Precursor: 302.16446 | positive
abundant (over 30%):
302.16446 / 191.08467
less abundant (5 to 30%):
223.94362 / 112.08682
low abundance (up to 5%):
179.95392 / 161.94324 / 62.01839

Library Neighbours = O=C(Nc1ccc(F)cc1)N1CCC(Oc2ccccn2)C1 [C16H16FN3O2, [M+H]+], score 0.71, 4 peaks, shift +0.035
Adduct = [M+H]+
Formula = C12H23N5O2S
Fragments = 191.08467 C7H15N2O2S+; 112.08682 C5H10N3+; 62.01839 C2H6S+
Smiles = C1CCCC(CS(N)(=O)=O)N1Cc1nnc(C)n1CC
Instrument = Orbitrap ID-X
Collision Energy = 20% (normalized)
